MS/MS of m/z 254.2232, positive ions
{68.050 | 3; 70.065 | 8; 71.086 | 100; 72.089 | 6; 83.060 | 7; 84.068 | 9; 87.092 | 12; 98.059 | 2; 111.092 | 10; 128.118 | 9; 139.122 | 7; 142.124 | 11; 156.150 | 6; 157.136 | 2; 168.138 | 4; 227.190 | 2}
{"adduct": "[M+H]+", "neutral_mass": "253.2154", "candidate_formulas": "C14H27N3O (+2.0 ppm), C7H24FN9 (+8.1 ppm)", "formula": "C14H27N3O", "fragments": "142.124 C8H16NO+; 128.118 C6H14N3+; 111.092 C6H11N2+; 87.092 C4H11N2+; 71.086 C5H11+", "rdbe": "3", "smiles": "N1(C2CCNC2)CCN(C(=O)C(C)(C)CC)CC1", "instrument": "Bruker timsTOF Pro 2", "collision_energy": "40 eV", "ccs": "164.2"}
